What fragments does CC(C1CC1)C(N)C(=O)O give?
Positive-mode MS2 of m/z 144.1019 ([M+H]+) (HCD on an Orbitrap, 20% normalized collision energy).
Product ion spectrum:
{[42.0337,3],[43.0177,2],[55.0540,3],[71.0489,2],[71.0852,5],[74.0234,48],[79.0539,3],[81.0696,30],[98.0961,100],[100.1118,3],[109.0645,13],[127.0751,5],[144.1017,4]}
